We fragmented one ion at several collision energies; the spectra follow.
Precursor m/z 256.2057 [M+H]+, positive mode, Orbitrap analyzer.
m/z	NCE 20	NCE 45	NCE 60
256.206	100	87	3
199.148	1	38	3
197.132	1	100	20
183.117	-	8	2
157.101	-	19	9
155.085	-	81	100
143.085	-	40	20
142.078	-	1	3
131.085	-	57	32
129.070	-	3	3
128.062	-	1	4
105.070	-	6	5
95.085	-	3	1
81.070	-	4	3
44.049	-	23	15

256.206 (C18H26N+) dominates at low energy and 155.085 (C12H11+) at high energy.
Can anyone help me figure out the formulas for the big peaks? 199.148 C15H19+; 197.132 C15H17+; 157.101 C12H13+; 155.085 C12H11+; 143.085 C11H11+; 131.085 C10H11+; 44.049 C2H6N+. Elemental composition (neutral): C18H25N. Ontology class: Alkaloids and derivatives / Morphinans. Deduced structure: N1(C)CCC23CCCCC2C1Cc1ccc(C)cc13. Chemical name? N,3-Dimethylmorphinan.
